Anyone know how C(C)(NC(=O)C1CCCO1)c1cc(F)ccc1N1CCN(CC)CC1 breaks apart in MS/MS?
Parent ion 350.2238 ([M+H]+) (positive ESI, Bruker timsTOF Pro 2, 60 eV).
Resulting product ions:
DOMINANT [30-100%]: 84.081 [C5H10N+], 135.048 [C8H6FN+], 136.056 [C8H7FN+], 148.056 [C9H7FN+], 149.062, 150.071 [C9H9FN+], 162.072 [C10H9FN+], 164.087 [C10H11FN+], 206.121 [C12H15FN2+]. INTERMEDIATE [5-30%]: 71.050 [C4H7O+], 109.045 [C7H6F+], 124.056 [C7H7FN+], 137.064 [C8H8FN+], 138.071 [C8H9FN+], 158.097 [C11H12N+], 176.087 [C11H11FN+], 178.103 [C11H13FN+], 191.098 [C11H12FN2+], 205.114 [C12H14FN2+].
